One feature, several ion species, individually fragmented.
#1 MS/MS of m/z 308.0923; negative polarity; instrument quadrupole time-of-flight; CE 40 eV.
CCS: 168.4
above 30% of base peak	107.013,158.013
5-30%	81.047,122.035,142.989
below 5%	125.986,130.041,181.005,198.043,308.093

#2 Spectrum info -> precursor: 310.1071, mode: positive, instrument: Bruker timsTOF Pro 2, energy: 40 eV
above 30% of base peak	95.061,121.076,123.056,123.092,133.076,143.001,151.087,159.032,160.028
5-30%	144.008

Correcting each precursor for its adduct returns 309.0996 from 308.0923 as [M-H]-, 309.0998 from 310.1071 as [M+H]+.
Formula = C13H16ClN5O2
Fragments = from the [M-H]- precursor, 158.013 C5H5ClN3O-, 122.035 C5H4N3O-, 81.047 C4H5N2-
Smiles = COc1ncc(Cl)c(NC2CCOC2c2ccnn2C)n1
